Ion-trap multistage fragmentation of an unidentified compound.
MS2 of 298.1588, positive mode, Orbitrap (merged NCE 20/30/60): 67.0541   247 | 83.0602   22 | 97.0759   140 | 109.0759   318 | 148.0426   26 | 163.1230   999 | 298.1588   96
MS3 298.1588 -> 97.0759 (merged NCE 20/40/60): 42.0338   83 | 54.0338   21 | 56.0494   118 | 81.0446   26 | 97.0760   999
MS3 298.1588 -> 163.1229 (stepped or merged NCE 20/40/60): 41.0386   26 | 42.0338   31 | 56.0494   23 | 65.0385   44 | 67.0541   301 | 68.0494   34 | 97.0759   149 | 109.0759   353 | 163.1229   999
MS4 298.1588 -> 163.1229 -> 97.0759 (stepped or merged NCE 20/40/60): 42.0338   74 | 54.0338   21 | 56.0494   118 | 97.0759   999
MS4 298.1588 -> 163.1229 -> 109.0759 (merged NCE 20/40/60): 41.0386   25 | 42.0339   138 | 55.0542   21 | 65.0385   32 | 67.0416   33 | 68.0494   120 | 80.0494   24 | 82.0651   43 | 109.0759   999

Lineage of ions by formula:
C14H24N3O2S+ -(C9H15NO2S)-> C5H9N2+
C14H24N3O2S+ -(C4H9NO2S)-> C10H15N2+ -(C5H6)-> C5H9N2+
C14H24N3O2S+ -(C4H9NO2S)-> C10H15N2+ -(C4H6)-> C6H9N2+
Q: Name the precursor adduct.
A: [M+H]+
Q: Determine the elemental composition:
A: C14H23N3O2S
Q: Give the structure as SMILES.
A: Cn1cc(CN2CCS(=O)(=O)CC2)c(C2CCCC2)n1
